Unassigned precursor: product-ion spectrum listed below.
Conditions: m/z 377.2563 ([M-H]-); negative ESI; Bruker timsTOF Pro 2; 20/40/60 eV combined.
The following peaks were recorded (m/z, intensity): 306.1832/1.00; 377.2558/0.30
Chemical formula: C20H34N4O3
Structure, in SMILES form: CC1CC1C(=O)NCC1CCC(CNC(=O)CNC(=O)N2CCCC2)CC1
